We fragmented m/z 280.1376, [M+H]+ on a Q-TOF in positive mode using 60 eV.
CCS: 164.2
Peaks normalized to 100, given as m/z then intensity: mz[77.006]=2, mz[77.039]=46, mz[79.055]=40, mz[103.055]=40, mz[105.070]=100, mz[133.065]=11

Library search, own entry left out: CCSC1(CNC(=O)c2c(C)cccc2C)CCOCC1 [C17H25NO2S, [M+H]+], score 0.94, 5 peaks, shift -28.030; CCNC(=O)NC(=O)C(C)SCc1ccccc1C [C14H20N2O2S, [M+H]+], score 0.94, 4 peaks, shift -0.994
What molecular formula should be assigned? C15H21NO2S
Any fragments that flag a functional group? 77.039 = phenyl
Elucidated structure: Cc1cccc(C(=O)N2CCS(=O)C(C)(C)C2)c1C
